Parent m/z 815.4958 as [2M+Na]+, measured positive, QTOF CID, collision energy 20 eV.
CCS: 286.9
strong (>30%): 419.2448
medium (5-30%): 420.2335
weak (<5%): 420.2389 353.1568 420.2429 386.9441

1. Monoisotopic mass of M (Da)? 396.2525
2. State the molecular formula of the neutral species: C23H32N4O2
